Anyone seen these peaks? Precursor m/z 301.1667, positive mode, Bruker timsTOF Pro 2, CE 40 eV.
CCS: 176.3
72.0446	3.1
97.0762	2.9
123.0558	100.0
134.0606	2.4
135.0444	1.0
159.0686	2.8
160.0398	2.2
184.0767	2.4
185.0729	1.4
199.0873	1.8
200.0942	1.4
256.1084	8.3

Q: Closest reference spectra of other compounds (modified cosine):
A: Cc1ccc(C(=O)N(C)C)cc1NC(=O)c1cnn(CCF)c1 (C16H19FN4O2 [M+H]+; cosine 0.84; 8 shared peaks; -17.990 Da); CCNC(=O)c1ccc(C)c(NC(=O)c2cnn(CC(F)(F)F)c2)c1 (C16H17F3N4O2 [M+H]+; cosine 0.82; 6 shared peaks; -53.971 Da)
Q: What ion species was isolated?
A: [M+H]+
Q: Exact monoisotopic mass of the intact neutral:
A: 300.1586
Q: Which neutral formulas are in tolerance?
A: C16H20N4O2 (+2.7 ppm), C14H25N2O3P (-2.9 ppm), C12H25FO7 (+3.3 ppm); 25 CHNOPSFCl formulas within 10 ppm
Q: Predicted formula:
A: C16H20N4O2
Q: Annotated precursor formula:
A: C16H21N4O2+
Q: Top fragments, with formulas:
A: 256.1084 C14H14N3O2+; 123.0558 C6H7N2O+; 72.0446 C3H6NO+
Q: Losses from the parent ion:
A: C2H7N (dimethylamine or ethylamine) to 256.1084
Q: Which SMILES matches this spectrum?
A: N(C(=O)c1cnn(C)c1C)c1cc(C(=O)N(C)C)ccc1C
Q: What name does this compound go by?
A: N-[5-(dimethylcarbamoyl)-2-methylphenyl]-1,5-dimethyl-1H-pyrazole-4-carboxamide
